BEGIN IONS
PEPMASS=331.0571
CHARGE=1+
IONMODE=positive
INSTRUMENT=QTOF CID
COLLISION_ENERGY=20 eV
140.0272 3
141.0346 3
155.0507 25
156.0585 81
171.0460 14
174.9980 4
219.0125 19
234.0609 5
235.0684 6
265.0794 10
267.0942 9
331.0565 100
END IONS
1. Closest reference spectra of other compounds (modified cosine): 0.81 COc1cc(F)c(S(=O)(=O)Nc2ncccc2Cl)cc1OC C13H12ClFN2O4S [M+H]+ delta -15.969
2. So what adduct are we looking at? [M+H]+
3. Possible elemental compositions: C11H7ClN10O (+1.6 ppm), C8H15F4O7P (+2.0 ppm), C13H12F2N2O4S (+3.8 ppm), C12H20ClFO3S2 (-8.5 ppm); 108 CHNOPSFCl formulas within 10 ppm
4. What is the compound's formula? C13H12F2N2O4S
5. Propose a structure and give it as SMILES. COc1cc(F)c(S(=O)(=O)Nc2ccc(F)cn2)cc1OC
